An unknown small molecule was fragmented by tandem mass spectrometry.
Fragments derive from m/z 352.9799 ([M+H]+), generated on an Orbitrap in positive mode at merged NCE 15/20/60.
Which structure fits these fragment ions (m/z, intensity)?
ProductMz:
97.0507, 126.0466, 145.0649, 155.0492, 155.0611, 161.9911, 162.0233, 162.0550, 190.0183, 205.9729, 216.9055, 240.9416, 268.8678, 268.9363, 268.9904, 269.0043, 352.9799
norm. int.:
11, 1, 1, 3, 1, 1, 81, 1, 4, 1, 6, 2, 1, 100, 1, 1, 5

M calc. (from [M+H]+): 352.9799 - 1.0073 = 351.9726 Da
Elemental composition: C13H10BrClN4O, -0.1 ppm, RDBE 10.
Can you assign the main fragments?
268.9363 C11H7BrClO+, loss of C2H4N4
190.0183 C11H7ClO+, loss of C2H4BrN4
162.0233 C10H7Cl+, loss of C3H4BrN4O
155.0492 C11H7O+, loss of C2H4BrClN4
97.0507 C3H5N4+, loss of C10H6BrClO
Fragments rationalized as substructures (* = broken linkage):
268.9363 *Cc1ccc(-c2ccc(Br)cc2Cl)o1
190.0183 *Cc1ccc(-c2ccc(*)cc2Cl)o1
97.0507 *CNc1ncn[nH]1
In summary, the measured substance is Clc1cc(Br)ccc1-c1ccc(CNc2ncn[nH]2)o1, of composition C13H10BrClN4O.
